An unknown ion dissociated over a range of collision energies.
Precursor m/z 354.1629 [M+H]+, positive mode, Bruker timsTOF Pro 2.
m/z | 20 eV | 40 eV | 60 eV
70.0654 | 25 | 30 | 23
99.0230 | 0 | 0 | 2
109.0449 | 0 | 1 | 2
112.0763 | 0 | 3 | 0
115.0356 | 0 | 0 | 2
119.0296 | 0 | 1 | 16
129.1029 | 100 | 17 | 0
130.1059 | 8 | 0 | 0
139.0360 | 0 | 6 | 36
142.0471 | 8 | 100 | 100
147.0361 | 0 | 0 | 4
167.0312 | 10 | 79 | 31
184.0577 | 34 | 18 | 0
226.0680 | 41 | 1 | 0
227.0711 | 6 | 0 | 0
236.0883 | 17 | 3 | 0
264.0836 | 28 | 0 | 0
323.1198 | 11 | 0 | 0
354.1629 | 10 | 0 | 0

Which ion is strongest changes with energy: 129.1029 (C6H13N2O+) at the low end, 142.0471 (C7H6F2N+) at the high end.
Proposed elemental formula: C17H21F2N3O3. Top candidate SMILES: CNC(=O)C1CCCN1C(=O)CC(NC(C)=O)c1c(F)cccc1F.
